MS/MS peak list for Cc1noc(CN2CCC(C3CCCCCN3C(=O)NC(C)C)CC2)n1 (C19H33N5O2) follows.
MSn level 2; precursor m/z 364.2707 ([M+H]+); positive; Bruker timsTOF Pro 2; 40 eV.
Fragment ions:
- dominant (> 30 %): 164.1438 [C11H18N+], 195.1860 [C12H23N2+], 221.1650 [C13H21N2O+], 280.2379 [C16H30N3O+]
- intermediate (5–30 %): 152.1434 [C10H18N+], 223.1795 [C13H23N2O+], 237.1962 [C14H25N2O+], 305.1969 [C16H25N4O2+]
Collision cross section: 189.4
